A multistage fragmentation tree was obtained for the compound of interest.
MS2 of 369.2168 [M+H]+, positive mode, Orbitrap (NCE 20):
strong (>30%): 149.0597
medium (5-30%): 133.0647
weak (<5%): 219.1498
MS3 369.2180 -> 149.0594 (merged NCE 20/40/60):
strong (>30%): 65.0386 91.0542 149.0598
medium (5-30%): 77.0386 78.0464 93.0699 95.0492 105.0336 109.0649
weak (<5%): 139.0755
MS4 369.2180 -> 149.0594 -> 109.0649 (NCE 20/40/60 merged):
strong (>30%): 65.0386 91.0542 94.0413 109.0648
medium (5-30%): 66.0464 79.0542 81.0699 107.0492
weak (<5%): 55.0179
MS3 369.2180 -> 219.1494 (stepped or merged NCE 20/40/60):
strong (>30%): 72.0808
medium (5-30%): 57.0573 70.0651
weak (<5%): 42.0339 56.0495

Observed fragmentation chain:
C22H29N2O3+ -(C13H20N2O)-> C9H9O2+ -(C2O)-> C7H9O+
C22H29N2O3+ -(C9H10O2)-> C13H19N2O+
1. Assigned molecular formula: C22H28N2O3
2. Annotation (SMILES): c1c(C)cc(C)cc1C(=O)N(NC(=O)c1cccc(OC)c1C)C(C)(C)C
3. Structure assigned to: Methoxyfenozide
